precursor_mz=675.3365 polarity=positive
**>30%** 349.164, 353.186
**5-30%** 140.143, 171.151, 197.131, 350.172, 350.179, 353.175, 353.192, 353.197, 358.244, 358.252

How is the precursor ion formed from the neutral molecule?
[2M+Na]+
Proposed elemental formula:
C18H22N4O2
Which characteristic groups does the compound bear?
methoxy; urea; benzene ring; pyrimidine
Give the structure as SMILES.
C(OC)c1cc(NC(=O)N2CCc3ccccc3C2CC)ncn1
Instrument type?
Bruker timsTOF Pro 2
Which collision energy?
40 eV
Collision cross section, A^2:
266.8
